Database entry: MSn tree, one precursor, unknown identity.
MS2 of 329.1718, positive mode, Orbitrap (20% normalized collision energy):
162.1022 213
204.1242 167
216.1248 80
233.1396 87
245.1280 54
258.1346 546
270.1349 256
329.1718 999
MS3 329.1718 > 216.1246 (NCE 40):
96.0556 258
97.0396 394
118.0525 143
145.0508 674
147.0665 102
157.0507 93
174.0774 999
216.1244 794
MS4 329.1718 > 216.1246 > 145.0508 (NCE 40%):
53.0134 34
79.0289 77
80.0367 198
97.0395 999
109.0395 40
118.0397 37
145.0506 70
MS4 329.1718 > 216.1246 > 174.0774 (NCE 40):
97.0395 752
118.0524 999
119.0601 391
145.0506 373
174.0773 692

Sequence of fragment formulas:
C16H21N6O2+ -(C5H7NO2)-> C11H14N5+ -(C4H9N)-> C7H5N4+
C16H21N6O2+ -(C5H7NO2)-> C11H14N5+ -(C3H6)-> C8H8N5+
ADDUCT: [M+H]+
FORMULA: C16H20N6O2
SMILES: CC(=O)N1CC(C(=O)Nc2cc(C(C)C)nn2-c2ncccn2)C1
NAME: 1-acetyl-N-[3-(propan-2-yl)-1-(pyrimidin-2-yl)-1H-pyrazol-5-yl]azetidine-3-carboxamide
